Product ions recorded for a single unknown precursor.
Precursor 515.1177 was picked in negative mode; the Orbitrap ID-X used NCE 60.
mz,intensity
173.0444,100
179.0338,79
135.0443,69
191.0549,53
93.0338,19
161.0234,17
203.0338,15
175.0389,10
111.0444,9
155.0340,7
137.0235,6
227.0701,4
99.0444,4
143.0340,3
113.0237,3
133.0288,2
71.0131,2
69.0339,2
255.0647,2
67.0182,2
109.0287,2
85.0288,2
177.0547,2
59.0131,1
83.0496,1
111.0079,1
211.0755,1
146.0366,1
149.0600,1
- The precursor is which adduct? [M-H]-
- MONOISOTOPIC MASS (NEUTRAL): 516.1268
- Calculated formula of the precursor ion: C25H23O12-
- Propose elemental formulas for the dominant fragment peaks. 191.0549 C7H11O6-, 179.0338 C9H7O4-, 173.0444 C7H9O5-, 135.0443 C8H7O2-, 93.0338 C6H5O-
- Annotate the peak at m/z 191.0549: C7H11O6-
- The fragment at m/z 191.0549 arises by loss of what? C18H12O6
- Class-specific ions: 191.0549 = quinate, 179.0338 = caffeate
- Assigned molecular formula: C25H24O12
- What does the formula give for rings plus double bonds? 14
- Chemical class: Organooxygen compounds
- Metabolite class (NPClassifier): Shikimates and Phenylpropanoids / Phenylpropanoids (C6-C3) / Cinnamic acids and derivatives
- Predicted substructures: carboxylic acid; ester; phenol; alcohol; benzene ring
- Give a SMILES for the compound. C1(OC(=O)C=Cc2ccc(O)c(O)c2)C(O)CC(OC(=O)C=Cc2ccc(O)c(O)c2)(C(=O)O)CC1O
- So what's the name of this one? 1,4-Dicaffeoylquinic acid
